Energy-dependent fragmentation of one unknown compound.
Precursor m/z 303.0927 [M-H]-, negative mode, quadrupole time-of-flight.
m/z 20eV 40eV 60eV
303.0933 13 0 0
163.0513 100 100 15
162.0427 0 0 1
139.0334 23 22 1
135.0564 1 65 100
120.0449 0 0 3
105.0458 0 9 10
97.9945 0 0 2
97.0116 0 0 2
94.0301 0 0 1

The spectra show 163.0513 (C8H7N2O2-) as the strongest signal at low energy, with 135.0564 (C7H7N2O-) taking its place at high energy.
Elemental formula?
C14H16N4O2S
Any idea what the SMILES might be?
Cc1nc(C)c(CC(=O)Nc2nc(C3CC3)cs2)c(=O)[nH]1
